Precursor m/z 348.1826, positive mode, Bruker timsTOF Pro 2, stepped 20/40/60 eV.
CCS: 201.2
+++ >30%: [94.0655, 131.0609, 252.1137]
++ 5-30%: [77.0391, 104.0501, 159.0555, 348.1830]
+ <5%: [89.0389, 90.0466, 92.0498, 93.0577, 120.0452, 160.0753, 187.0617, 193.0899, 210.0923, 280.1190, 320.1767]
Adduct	[M+H]+
Formula	C20H21N5O
Groups	amide; benzene ring
Smiles	O=C(Cc1ccc(-n2cnnn2)cc1)N(c1ccccc1)C1CCCC1
